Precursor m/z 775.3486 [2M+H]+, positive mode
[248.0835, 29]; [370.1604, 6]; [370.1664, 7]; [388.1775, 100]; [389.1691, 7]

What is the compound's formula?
C22H21N5O2
Elucidated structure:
C12(CCN(C(=O)c3nc(-c4ccccc4)n(-c4ccccc4)n3)C1)CNC(=O)C2
MS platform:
Bruker timsTOF Pro 2
Which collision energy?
60 eV
Collision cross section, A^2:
279.4
